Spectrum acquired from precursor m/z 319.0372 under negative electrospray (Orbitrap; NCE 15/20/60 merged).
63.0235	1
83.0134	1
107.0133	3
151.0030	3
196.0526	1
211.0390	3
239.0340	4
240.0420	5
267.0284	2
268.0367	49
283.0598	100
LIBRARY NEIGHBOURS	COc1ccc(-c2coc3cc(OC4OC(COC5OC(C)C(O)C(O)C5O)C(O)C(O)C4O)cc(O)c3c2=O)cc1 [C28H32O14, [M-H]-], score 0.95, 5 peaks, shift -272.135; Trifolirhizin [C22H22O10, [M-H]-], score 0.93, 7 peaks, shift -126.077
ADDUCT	[M+Cl]-
CANDIDATE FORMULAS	C10H5FN10 (-1.7 ppm), C11H21ClO2S2 (+2.3 ppm), C16H12O5 (-2.4 ppm), C6H14Cl2N8O (+3.6 ppm); 22 CHNOPSFCl formulas within 5 ppm
FORMULA	C16H12O5
NEUTRAL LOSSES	ClH (hydrogen chloride) to 283.0598
CLASS	O-methylated flavonoids
NP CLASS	Shikimates and Phenylpropanoids / Flavonoids / Flavones
GROUPS	phenol, methoxy, benzene ring
SMILES	COc1ccc(-c2cc(=O)c3c(O)cc(O)cc3o2)cc1
NAME	acacetin
REPORTED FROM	Ginkgo biloba, Carthamus tinctorius, Volkameria inermis, Salvia yosgadensis, among others
